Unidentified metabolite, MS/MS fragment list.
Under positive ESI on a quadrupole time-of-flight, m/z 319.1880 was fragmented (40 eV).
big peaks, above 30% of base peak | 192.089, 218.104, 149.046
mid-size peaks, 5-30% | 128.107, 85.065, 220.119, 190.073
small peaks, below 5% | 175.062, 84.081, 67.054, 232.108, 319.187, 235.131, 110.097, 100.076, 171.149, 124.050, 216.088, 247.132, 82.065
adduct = [M+H]+
fragments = 220.119 C10H14N5O+, 218.104 C10H12N5O+, 192.089 C8H10N5O+, 190.073 C8H8N5O+, 175.062 C8H7N4O+, 149.046 C6H5N4O+, 128.107 C7H14NO+, 85.065 C5H9O+
formula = C15H22N6O2
smiles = Cn1ncc2c(=O)[nH]c(N3CCN(CC4CCCO4)CC3)nc21
